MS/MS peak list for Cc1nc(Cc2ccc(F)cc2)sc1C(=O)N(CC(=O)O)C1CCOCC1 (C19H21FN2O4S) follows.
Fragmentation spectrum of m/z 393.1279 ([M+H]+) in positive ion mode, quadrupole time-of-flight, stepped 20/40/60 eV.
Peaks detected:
109.0457;0.05[C7H6F+] 112.0225;0.06 139.0093;0.02 153.0181;0.04[C7H5O4+] 167.0286;0.03 206.0447;0.04 208.0600;0.03 213.0337;0.03 234.0391;0.25[C12H9FNOS+] 252.0495;0.04 263.0657;0.20[C13H12FN2OS+] 309.0709;0.11[C14H14FN2O3S+] 393.1293;1.00[C19H22FN2O4S+]
CCS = 194.8
